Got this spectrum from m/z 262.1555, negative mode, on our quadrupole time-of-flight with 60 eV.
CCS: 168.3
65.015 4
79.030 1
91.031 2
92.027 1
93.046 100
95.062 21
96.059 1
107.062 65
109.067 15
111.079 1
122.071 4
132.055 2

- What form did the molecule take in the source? [M-H]-
- Neutral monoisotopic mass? 263.1634
- Empirical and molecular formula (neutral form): C14H21N3O2
- Label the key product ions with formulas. 122.071 C6H8N3-; 109.067 C7H9O-; 107.062 C6H7N2-; 95.062 C5H7N2-; 93.046 C5H5N2-
- RDB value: 6
- Structure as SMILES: Cc1nccc(CNC(=O)C(O)C2CCCCC2)n1
